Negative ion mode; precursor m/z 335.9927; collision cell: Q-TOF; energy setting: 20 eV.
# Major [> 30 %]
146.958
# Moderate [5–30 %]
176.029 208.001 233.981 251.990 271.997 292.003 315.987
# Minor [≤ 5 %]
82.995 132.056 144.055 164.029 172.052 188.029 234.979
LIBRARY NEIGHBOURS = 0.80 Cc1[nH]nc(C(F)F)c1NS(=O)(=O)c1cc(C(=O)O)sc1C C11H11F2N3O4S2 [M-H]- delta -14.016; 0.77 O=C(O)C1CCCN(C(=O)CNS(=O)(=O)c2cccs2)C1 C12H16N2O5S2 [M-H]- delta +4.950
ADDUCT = [M-H]-
FORMULA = C10H9F2N3O4S2
FRAGMENTS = 315.987 C10H7FN3O4S2-, 292.003 C9H8F2N3O2S2-, 271.997 C9H7FN3O2S2-, 146.958 C4H3O2S2-
GROUPS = carboxylic acid, sulfonamide, thiophene, pyrazole
SMILES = Cc1[nH]nc(C(F)F)c1NS(=O)(=O)c1csc(C(=O)O)c1
